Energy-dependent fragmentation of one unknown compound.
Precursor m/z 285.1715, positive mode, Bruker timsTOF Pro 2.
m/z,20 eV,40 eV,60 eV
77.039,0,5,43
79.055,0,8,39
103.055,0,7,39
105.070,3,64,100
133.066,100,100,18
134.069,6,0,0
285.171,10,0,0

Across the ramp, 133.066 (C9H9O+) is the base peak at the low end and 105.070 (C8H9+) at the high end.
Adduct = [M+H]+
Fragments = 133.066 C9H9O+, 105.070 C8H9+, 103.055 C8H7+, 77.039 C6H5+
Formula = C16H20N4O
Smiles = c1cc(C(=O)N2CCCCC2c2nc[nH]n2)c(C)cc1C
